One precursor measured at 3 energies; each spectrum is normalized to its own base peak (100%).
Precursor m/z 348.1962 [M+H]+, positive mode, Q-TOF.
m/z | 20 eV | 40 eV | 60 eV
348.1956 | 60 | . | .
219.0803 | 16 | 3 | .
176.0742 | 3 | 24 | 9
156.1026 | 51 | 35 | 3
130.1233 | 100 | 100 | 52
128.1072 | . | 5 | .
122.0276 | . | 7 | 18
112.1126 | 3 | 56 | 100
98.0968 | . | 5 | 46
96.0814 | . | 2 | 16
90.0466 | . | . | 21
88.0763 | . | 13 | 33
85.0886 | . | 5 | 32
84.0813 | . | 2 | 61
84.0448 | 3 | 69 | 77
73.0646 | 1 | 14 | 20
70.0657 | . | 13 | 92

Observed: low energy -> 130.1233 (C7H16NO+) base peak; high energy -> 112.1126 (C7H14N+) base peak.
fragments: 219.0803 C8H15N2O3S+, 176.0742 C7H14NO2S+, 156.1026 C8H14NO2+, 130.1233 C7H16NO+, 122.0276 C3H8NO2S+, 112.1126 C7H14N+, 98.0968 C6H12N+, 96.0814 C6H10N+
formula: C15H29N3O4S
smiles: CCC1CN(C(=O)NCC2CCN(S(C)(=O)=O)CC2)CC(C)O1
